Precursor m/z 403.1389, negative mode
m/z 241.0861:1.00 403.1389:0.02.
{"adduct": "[M-H]-", "candidate_formulas": "C15H31ClFN2O3PS (-0.9 ppm), C16H31Cl2FN2O2S (-1.4 ppm), C15H22F6N4S (-1.9 ppm), C21H24O8 (-2.3 ppm); 79 CHNOPSFCl formulas within 5 ppm", "formula": "C21H24O8", "neutral_losses": "C6H10O5 (an anhydrohexose) to 241.0861", "np_class": "Shikimates and Phenylpropanoids; Stilbenoids; Monomeric stilbenes", "smiles": "C1(O)C(Oc2ccc(C=Cc3cc(O)cc(OC)c3)cc2)OC(CO)C(O)C1O", "name": "Pinostilbenoside", "instrument": "Orbitrap ID-X", "collision_energy": "NCE 20"}
